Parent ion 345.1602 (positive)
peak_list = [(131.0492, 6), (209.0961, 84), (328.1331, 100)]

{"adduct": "[M+H]+", "neutral_mass": "344.1525", "formula": "C22H20N2O2", "precursor_ion": "C22H21N2O2+", "groups": "amide, benzene ring", "smiles": "NC(=O)c1ccccc1NC(=O)c1ccccc1CCc1ccccc1", "instrument": "Orbitrap ID-X", "collision_energy": "15% (normalized)"}
